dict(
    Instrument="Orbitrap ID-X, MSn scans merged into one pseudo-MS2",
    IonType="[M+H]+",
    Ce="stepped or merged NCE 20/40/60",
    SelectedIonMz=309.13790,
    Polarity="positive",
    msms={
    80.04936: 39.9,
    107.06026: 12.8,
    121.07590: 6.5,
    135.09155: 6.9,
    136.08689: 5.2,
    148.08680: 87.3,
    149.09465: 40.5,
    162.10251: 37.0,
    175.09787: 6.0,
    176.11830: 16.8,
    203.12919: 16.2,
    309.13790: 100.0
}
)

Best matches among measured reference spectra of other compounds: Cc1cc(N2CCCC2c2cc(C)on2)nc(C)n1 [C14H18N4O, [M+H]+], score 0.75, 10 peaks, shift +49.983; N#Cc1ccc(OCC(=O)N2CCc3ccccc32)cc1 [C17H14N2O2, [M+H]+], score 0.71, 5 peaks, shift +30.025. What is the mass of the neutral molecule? 308.1307. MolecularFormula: C14H20N4O2S. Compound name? 1-{5H,6H,7H-cyclopenta[d]pyrimidin-4-yl}-4-(cyclopropanesulfonyl)piperazine. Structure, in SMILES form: O=S(=O)(C1CC1)N1CCN(c2ncnc3c2CCC3)CC1.
